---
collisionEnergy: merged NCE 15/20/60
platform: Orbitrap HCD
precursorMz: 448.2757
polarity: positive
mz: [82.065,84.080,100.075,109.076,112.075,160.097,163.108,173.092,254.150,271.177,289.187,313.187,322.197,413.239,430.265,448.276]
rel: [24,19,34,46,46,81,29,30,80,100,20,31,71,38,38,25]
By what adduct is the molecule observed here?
[M+H]+
Give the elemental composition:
C19H37N5O7
Compound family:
Carbohydrates and carbohydrate conjugates
Structure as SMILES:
CNC1C(O)C(OC2C(N)CC(N)C(OC3OC(CN)=CCC3N)C2O)OCC1(C)O
Title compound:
sisomicin
Where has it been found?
Micromonospora inyonensis
